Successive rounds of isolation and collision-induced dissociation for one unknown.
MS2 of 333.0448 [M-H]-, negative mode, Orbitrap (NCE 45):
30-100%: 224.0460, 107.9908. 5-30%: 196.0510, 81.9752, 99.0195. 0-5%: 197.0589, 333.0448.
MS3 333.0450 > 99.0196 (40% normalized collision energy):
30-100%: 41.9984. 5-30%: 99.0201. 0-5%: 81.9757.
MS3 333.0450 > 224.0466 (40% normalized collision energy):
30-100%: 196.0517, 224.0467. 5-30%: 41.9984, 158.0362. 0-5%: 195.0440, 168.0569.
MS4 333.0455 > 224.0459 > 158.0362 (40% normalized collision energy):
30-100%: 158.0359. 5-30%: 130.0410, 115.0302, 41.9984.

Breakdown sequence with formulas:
C17H9N4O2S- -(C5H3NS)-> C12H6N3O2- -(C4H2O)-> C8H4N3O-
FORMULA	C17H10N4O2S
SMILES	N#Cc1ccsc1C(=O)Nc1ccc2nc(-c3ccco3)[nH]c2c1
